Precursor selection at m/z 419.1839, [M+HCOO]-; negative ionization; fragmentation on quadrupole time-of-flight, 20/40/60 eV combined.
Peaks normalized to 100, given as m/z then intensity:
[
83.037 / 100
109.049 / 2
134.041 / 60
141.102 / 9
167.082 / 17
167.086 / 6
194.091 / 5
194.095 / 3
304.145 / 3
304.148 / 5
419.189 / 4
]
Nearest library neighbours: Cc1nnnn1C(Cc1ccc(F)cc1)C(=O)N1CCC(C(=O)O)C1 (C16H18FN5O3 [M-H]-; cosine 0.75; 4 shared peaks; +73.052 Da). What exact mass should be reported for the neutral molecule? 374.1867. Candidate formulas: C18H23FN6O2 (-2.6 ppm), C12H28ClFN6O4 (+3.3 ppm), C20H27ClN4O (-4.4 ppm), C17H28ClFN4O2 (-7.4 ppm), C13H31FN4O3S2 (+9.5 ppm); 73 CHNOPSFCl formulas within 10 ppm. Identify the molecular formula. C18H23FN6O2. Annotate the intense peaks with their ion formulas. 167.082 C8H11N2O2-, 141.102 C7H13N2O-, 134.041 C8H5FN-, 83.037 C2H3N4-. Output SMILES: Cc1nnnn1C(Cc1ccc(F)cc1)C(=O)N1CCC(CC(N)=O)CC1. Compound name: 2-{1-[3-(4-fluorophenyl)-2-(5-methyl-1H-1,2,3,4-tetrazol-1-yl)propanoyl]piperidin-4-yl}acetamide.
